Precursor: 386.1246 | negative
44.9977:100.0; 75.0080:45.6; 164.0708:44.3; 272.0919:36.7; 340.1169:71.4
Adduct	[M+HCOO]-
Candidate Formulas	C19H19NO5 (+0.2 ppm), C17H21F2NO2S (+0.9 ppm), C20H23NS2 (-2.3 ppm); 28 CHNOPSFCl formulas within 5 ppm
Formula	C19H19NO5
Fragments	272.0919 C15H14NO4-
Smiles	c1cccc(C)c1OCC(=O)NCC(O)(c1ccoc1)c1ccco1
Name	N-[2-(furan-2-yl)-2-(furan-3-yl)-2-hydroxyethyl]-2-(2-methylphenoxy)acetamide
Instrument	Orbitrap ID-X
Collision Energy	20% (normalized)
